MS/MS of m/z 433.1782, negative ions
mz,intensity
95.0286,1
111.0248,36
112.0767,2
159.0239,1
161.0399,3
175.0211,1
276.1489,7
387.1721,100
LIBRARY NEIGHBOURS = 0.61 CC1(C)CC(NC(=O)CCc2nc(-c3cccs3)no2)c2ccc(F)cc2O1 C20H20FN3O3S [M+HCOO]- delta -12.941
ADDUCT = [M+HCOO]-
FORMULA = C21H25FN2O4
SMILES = CC(C)C(=O)NC1CCN(C(=O)c2ccc(COc3ccc(F)cc3)o2)CC1
INSTRUMENT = Bruker timsTOF Pro 2
COLLISION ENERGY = stepped 20/40/60 eV
CCS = 203.4
